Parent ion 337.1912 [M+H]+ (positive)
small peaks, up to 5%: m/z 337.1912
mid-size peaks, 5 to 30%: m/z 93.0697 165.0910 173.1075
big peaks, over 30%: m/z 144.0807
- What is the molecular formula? C21H24N2O2
- Assign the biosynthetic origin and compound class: Alkaloids / Tryptophan alkaloids / Iboga type
- Identify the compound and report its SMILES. CCC1=CC2CN3CCc4c([nH]c5ccccc45)C(C(=O)OC)(C2)C13
- What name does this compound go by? Catharanthine
- Typical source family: Apocynaceae
- Instrument: Orbitrap ID-X
- CE: 30% (normalized)
